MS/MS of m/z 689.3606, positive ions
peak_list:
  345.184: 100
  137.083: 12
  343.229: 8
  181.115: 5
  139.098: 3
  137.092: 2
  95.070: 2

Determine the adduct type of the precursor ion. [2M+H]+
Predicted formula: C17H21FN6O
Parent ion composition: C34H43F2N12O2+
Give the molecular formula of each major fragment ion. 345.184 C17H22FN6O+
IHD? 10
Canonical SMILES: Cc1nnc2n1CC(C(=O)N1CCN(c3ccccc3F)CC1)NC2
Instrument: Bruker timsTOF Pro 2
Energy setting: 20/40/60 eV combined
Collision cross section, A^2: 279.4
